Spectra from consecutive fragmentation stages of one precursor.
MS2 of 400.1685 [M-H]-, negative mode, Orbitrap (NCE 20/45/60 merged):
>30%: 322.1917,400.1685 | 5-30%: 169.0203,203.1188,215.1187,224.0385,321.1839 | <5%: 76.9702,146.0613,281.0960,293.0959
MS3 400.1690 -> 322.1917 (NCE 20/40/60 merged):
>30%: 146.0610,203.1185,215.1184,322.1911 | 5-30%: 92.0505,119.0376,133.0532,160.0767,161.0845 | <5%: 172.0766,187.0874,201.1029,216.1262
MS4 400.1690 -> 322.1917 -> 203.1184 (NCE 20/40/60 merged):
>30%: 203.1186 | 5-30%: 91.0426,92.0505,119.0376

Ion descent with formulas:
C21H26N3O3S- -(CH2O2S)-> C20H24N3O- -(C8H9N)-> C12H15N2O-
- What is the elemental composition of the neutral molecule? C21H27N3O3S
- Canonical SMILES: Cc1cccc(CCN2CCC(C(=O)c3ccc(NS(C)(=O)=O)cc3)CC2)n1
